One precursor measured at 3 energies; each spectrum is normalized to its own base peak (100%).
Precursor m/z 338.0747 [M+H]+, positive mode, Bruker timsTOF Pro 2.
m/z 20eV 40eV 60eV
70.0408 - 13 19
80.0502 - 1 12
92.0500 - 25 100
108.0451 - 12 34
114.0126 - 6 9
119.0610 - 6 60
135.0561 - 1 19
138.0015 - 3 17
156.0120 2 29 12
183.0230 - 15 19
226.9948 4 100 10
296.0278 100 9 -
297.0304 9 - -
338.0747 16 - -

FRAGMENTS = 296.0278 C10H10N5O2S2+; 226.9948 C8H7N2O2S2+; 183.0230 C7H7N2O2S+; 156.0120 C6H6NO2S+; 138.0015 C6H4NOS+; 119.0610 C7H7N2+; 70.0408 C2H4N3+
FORMULA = C13H15N5O2S2
SMILES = CC(C)n1cnnc1SCC1=Nc2ccccc2S(=O)(=O)N1
NAME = 3-({[4-(propan-2-yl)-4H-1,2,4-triazol-3-yl]sulfanyl}methyl)-2H-1lambda6,2,4-benzothiadiazine-1,1-dione
